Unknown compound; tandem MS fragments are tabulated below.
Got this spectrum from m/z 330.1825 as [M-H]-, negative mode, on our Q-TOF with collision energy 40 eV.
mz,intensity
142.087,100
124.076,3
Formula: C18H25N3O3
Smiles: O=C(NC1CCC(C(=O)O)CC1)NC(c1ccccn1)C1CCC1
